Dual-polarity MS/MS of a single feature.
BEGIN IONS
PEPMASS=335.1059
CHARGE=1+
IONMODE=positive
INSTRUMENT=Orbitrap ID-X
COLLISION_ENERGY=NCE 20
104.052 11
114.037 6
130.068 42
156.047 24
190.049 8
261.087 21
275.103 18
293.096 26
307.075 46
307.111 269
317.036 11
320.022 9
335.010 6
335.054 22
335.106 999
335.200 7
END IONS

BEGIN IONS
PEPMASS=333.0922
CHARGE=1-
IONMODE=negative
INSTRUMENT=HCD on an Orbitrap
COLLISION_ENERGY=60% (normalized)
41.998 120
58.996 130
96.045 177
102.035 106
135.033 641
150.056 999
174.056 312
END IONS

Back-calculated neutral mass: 334.0986 from 335.1059 as [M+H]+; 334.0995 from 333.0922 as [M-H]-.
Molecular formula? C16H18N2O4S
Main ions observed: from the [M-H]- precursor, 174.056 C10H8NO2-, 150.056 C8H8NO2-, 135.033 C7H5NO2-, 96.045 C5H6NO-, 58.996 C2H3S-
Assigned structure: COC(=O)c1ccc(N2C(=O)CC(N3CCSCC3)C2=O)cc1
Proper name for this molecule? methyl 4-(2,5-dioxo-3-thiomorpholin-4-ylpyrrolidin-1-yl)benzoate
